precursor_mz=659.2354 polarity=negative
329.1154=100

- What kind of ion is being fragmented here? [2M-H]-
- Candidate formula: C17H18N2O5
- Annotate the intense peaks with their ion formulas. 329.1154 C17H17N2O5-
- MS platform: Bruker timsTOF Pro 2
- CE: 20 eV
- Collision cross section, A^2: 239.6
